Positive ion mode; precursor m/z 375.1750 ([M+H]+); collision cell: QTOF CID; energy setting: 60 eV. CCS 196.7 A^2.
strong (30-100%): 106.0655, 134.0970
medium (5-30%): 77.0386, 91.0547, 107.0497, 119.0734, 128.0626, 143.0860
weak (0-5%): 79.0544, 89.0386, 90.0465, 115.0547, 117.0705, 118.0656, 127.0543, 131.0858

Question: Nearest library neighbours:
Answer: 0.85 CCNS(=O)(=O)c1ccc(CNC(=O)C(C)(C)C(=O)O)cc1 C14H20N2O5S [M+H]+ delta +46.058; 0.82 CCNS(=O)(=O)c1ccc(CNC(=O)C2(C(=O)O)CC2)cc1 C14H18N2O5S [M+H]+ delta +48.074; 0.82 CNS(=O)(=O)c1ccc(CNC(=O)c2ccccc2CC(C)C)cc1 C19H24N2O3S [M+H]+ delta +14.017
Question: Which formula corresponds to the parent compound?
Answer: C20H26N2O3S
Question: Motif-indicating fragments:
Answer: 91.0547 = benzyl/tropylium; 77.0386 = phenyl
Question: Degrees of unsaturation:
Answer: 9
Question: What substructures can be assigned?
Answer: amide, sulfonamide, benzene ring
Question: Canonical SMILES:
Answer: CCNS(=O)(=O)c1ccc(CNC(=O)c2ccccc2CC(C)C)cc1
